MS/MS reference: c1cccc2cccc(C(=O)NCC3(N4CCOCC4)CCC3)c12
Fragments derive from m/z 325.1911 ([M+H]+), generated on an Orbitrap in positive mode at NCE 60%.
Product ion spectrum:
(88.0753; 6) (C4H10NO+); (126.0909; 5) (C7H12NO+)
(145.0644; 12); (155.0487; 100) (C11H7O+)
(183.0678; 3) (C12H9NO+)
